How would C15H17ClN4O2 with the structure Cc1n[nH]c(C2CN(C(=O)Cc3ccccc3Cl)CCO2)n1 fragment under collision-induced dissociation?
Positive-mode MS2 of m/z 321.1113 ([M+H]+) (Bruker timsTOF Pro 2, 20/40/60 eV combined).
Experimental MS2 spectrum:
{(125.016,100),(321.112,89),(169.109,87),(98.072,28),(126.067,22),(238.063,13),(89.039,9)}
